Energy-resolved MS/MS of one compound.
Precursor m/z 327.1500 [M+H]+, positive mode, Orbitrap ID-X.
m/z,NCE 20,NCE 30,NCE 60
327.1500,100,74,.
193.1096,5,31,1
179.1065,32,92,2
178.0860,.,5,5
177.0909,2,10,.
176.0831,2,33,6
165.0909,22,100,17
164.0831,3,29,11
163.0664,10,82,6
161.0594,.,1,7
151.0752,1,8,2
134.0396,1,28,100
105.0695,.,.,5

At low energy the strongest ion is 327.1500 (C19H20FN2O2+), but at high energy 134.0396 (C8H5FN+) outgrows it.
Q: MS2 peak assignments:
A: 193.1096 C11H15NO2+; 179.1065 C11H15O2+; 177.0909 C11H13O2+; 176.0831 C11H12O2+; 165.0909 C10H13O2+; 164.0831 C10H12O2+; 163.0664 C9H8FN2+; 134.0396 C8H5FN+
Q: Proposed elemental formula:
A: C19H19FN2O2
Q: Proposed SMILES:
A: COc1cc2c(cc1OC)CN(Cc1ccc(C#N)cc1F)CC2
